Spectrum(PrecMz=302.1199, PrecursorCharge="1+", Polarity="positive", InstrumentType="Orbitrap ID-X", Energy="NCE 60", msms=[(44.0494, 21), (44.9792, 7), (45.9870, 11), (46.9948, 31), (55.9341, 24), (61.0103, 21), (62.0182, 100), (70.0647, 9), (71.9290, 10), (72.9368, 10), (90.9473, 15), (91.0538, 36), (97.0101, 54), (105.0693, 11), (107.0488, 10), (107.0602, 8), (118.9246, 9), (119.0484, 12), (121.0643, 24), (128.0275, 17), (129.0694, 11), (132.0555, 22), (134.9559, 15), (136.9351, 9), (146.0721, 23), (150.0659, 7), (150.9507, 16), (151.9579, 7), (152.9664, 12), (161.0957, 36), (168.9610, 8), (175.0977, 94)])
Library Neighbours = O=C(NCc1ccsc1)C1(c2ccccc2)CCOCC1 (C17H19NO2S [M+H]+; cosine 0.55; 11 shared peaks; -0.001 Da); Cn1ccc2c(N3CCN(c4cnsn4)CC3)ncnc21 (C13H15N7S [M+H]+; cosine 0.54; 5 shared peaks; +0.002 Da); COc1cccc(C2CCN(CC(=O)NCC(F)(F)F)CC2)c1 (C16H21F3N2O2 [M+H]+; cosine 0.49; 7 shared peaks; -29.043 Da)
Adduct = [M+H]+
Formula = C17H19NO2S
Fragments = 175.0977 C11H13NO+, 161.0957 C11H13O+, 121.0643 C8H9O+, 97.0101 C5H5S+, 91.0538 C7H7+
Smiles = COc1ccc(C2CCN(C(=O)Cc3cccs3)C2)cc1
